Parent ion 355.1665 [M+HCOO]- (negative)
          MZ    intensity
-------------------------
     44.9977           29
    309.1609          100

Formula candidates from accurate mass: C19H22N2O2 (+0.5 ppm), C12H22N8S (-1.7 ppm), C14H25F3N2S (-2.4 ppm), C16H26ClF3 (+2.5 ppm), C14H23ClN6 (+3.3 ppm); 13 CHNOPSFCl formulas within 5 ppm
Formula: C19H22N2O2
Which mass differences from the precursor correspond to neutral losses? CH2O2 (formic acid from the adduct) to 309.1609
In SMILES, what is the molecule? Cc1ccccc1C(=O)NCC(C)NC(=O)c1ccccc1C
Molecule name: 2-methyl-N-{1-methyl-2-[(2-methylbenzoyl)amino]ethyl}benzamide
MS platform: Orbitrap ID-X
Energy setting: NCE 15
